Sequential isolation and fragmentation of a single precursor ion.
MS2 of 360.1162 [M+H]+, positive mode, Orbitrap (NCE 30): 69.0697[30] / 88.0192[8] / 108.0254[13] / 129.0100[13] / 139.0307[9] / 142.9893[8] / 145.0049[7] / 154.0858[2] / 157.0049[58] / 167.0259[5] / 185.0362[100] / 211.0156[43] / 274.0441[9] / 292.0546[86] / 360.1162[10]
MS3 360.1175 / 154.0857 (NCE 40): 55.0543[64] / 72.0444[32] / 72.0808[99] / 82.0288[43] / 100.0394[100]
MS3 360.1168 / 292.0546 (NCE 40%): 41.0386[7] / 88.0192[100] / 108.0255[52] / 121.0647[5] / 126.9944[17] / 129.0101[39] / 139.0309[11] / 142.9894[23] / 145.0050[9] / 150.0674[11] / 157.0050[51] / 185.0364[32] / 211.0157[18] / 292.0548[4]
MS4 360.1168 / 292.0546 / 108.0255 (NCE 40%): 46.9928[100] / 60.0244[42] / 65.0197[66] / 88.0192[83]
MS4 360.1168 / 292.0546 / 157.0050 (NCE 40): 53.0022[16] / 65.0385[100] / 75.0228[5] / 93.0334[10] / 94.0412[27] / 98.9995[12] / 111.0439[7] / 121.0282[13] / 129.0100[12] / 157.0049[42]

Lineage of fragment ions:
C17H21ClF2NO3+, minus C5H8 gives C12H13ClF2NO3+, minus C9H9ClO2 gives C3H4F2NO+
C17H21ClF2NO3+, minus C5H8 gives C12H13ClF2NO3+, minus C5H7F2NO gives C7H6ClO2+
{"formula": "C17H20ClF2NO3", "smiles": "O=C(c1cc(Cl)c2c(c1)OCCCO2)N(CC(F)F)CC1CCC1", "name": "9-chloro-N-(cyclobutylmethyl)-N-(2,2-difluoroethyl)-3,4-dihydro-2H-1,5-benzodioxepine-7-carboxamide"}
